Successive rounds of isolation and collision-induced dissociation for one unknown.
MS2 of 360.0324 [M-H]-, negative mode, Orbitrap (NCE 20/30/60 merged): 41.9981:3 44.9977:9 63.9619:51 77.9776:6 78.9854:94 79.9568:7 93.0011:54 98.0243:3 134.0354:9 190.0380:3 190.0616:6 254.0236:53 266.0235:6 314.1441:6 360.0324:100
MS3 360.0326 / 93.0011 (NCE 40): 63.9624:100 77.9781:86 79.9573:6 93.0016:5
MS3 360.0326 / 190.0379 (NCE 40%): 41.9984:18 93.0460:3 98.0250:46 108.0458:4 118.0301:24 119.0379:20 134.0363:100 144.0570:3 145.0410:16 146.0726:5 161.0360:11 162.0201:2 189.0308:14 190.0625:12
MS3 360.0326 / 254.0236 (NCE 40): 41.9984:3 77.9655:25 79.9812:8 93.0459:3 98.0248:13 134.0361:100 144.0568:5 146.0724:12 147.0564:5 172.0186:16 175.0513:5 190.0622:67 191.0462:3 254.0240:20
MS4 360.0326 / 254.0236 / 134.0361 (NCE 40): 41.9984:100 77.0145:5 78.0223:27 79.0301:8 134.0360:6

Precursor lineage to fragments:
C12H14N3O6S2-, minus C10H9N3O4S gives C2H5O2S-
C12H14N3O6S2-, minus C3H6O2S gives C9H8N3O4S-
1. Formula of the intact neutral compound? C12H15N3O6S2
2. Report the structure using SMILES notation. O=S(=O)(NCCS(C)(=O)=O)c1ccc(N2C(=O)CCC2=O)nc1
